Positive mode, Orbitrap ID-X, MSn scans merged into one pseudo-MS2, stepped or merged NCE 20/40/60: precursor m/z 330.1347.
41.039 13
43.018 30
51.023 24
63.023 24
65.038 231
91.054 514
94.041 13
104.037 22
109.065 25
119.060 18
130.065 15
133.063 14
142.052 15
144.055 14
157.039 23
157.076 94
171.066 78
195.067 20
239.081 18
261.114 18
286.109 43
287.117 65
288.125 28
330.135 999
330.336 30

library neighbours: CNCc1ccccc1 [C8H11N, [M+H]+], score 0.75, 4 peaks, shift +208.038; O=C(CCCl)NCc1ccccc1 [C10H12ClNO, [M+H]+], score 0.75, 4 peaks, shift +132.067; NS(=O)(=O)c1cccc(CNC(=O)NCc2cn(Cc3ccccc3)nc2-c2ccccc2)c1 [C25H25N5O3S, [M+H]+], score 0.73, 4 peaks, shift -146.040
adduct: [M+H]+
neutral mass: 329.1277
formula: C19H15N5O
smiles: Cc1cccc(-c2cc3nc(-c4ccc(C)o4)c(C#N)c(N)n3n2)c1
name: 7-amino-5-(5-methyl-2-furyl)-2-(3-methylphenyl)pyrazolo[1,5-a]pyrimidine-6-carbonitrile
